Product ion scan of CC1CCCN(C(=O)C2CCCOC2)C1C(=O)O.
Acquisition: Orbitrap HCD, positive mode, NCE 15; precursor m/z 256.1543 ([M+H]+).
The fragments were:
85.0649 (5), 98.0966 (7), 113.0599 (4), 144.1021 (73), 210.1492 (8), 238.1442 (11), 256.1545 (100)
